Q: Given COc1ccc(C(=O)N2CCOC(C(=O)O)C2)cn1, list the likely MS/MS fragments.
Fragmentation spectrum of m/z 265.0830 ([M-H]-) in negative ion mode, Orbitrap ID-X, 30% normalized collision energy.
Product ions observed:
mass: 43.018, 41.003, 265.083, 152.035, 195.077, 221.093, 177.067
RelativeIntensity: 100.0, 46.5, 25.3, 7.8, 4.3, 2.8, 2.1
